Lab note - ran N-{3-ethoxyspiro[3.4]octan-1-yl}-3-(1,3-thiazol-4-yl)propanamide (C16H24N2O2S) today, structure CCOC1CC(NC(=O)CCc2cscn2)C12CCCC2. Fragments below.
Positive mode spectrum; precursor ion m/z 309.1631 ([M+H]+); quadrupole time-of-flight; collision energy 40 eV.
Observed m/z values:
<peaks>
(140.0173 | 100)
(112.0224 | 90)
(79.0546 | 16)
(98.0066 | 14)
(85.0109 | 7)
(142.0137 | 6)
(107.0862 | 4)
(77.0390 | 3)
(91.0544 | 2)
(81.0702 | 2)
</peaks>
Ion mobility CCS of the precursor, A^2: 178.0
